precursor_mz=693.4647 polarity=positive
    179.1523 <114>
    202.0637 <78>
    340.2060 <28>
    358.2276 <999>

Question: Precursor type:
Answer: [2M+Na]+
Question: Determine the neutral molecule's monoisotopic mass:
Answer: 335.2373
Question: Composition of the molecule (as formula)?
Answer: C19H30FN3O
Question: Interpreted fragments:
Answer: 202.0637 C10H10FNNaO+, 179.1523 C9H20N2Na+
Question: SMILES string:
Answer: CC(Cc1ccc(F)cc1)NC(=O)N1CCCN(C(C)(C)C)CC1
Question: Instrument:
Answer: Bruker timsTOF Pro 2
Question: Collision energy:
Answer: stepped 20/40/60 eV
Question: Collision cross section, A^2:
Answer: 258.3
